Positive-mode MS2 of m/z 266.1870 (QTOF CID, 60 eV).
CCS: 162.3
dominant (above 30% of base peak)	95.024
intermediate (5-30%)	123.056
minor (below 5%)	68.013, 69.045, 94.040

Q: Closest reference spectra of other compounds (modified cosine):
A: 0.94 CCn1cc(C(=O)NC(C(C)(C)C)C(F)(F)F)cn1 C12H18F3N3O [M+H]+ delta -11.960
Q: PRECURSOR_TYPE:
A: [M+H]+
Q: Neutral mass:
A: 265.1790
Q: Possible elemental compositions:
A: C7H23N9S (0.0 ppm), C14H23N3O2 (+2.6 ppm), C13H28ClNO2 (-4.3 ppm), C9H24ClN7 (+5.9 ppm), C7H20FN9O (+8.4 ppm); 7 CHNOPSFCl formulas within 10 ppm
Q: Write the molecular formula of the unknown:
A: C14H23N3O2
Q: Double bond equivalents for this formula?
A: 5
Q: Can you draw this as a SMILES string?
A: CCn1cc(C(=O)N(C(C)C)C2CCOCC2)cn1
